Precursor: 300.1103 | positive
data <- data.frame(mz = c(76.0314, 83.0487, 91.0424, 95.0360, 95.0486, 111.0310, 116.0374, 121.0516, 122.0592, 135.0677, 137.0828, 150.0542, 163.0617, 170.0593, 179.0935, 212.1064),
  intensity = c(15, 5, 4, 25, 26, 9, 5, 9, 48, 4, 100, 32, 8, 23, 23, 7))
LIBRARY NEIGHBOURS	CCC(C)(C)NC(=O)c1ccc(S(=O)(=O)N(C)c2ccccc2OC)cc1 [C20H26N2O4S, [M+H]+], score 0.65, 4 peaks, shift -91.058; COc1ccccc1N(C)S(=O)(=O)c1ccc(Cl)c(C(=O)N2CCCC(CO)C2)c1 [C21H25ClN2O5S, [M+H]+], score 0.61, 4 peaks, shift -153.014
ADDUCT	[M+H]+
CANDIDATE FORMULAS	C12H18N3O4P (-1.6 ppm), C14H13N5O3 (+4.0 ppm), C12H15F2N5S (+4.7 ppm), C9H19FN3O5P (-5.4 ppm), C9H19F2N5S2 (-6.6 ppm); 34 CHNOPSFCl formulas within 10 ppm
FORMULA	C14H13N5O3
SMILES	CCCc1cc(Oc2cccc([N+](=O)[O-])c2)n2ncnc2n1
INSTRUMENT	Bruker timsTOF Pro 2
COLLISION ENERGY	60 eV
CCS	173.1
